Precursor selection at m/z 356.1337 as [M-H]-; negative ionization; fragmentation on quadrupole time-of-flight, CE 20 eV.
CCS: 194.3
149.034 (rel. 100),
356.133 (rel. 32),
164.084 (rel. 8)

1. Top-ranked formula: C15H18F3N5O2
2. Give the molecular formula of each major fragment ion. 149.034 C5H4F3N2-
3. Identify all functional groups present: amide; pyrazole; trifluoromethyl
4. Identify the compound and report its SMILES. Cc1nnc(CC2CCC(NC(=O)c3cc(C(F)(F)F)nn3C)C2)o1
